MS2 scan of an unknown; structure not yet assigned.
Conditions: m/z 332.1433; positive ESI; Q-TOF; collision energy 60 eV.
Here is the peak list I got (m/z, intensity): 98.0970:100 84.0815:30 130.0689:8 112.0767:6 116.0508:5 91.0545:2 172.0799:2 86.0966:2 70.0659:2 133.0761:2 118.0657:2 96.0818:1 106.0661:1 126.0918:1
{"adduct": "[M+H]+", "formula": "C17H21N3O2S", "smiles": "Cc1ccccc1-c1noc(CSCC(=O)N2CCCCC2)n1", "name": "2-({[3-(2-methylphenyl)-1,2,4-oxadiazol-5-yl]methyl}sulfanyl)-1-(piperidin-1-yl)ethan-1-one"}
